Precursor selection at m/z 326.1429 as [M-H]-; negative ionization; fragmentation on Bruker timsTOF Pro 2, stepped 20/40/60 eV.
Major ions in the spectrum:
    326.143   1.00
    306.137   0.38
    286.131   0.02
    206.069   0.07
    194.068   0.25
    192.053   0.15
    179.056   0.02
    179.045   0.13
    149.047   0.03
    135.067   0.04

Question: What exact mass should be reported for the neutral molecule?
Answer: 327.1507
Question: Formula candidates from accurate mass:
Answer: C14H19F2N5O2 (-1.5 ppm), C10H26N5O3PS (+2.4 ppm), C12H18F5N5 (+5.9 ppm), C12H21N7O2S (+7.4 ppm); 35 CHNOPSFCl formulas within 10 ppm
Question: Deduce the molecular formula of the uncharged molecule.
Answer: C14H19F2N5O2
Question: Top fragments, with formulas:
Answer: 306.137 C14H17FN5O2-; 194.068 C7H8N5O2-; 192.053 C7H6N5O2-
Question: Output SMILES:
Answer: N(CC1CCCCC1(F)F)c1nc2c(c(=O)[nH]c(=O)n2C)n1C
